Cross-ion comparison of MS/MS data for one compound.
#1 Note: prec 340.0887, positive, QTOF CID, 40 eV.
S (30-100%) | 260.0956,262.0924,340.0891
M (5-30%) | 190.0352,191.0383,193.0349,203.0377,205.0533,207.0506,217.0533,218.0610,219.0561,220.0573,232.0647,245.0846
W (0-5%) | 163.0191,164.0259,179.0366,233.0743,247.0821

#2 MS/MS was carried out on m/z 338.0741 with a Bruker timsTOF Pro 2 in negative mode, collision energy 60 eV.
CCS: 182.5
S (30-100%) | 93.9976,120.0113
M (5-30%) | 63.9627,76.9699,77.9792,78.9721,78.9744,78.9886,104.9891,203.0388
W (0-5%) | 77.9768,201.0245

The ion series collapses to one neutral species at 339.0814 from 340.0887 as [M+H]+; 339.0814 from 338.0741 as [M-H]-.
FORMULA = C15H18ClN3O2S
FRAGMENTS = from the [M+H]+ precursor, 260.0956 C14H15ClN3+; 245.0846 C14H14ClN2+; 217.0533 C12H10ClN2+; 205.0533 C11H10ClN2+; 191.0383 C10H8ClN2+
SMILES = CS(=O)(=O)NC1CCN(c2ccnc3cc(Cl)ccc23)CC1
NAME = N-[1-(7-chloroquinolin-4-yl)piperidin-4-yl]methanesulfonamide
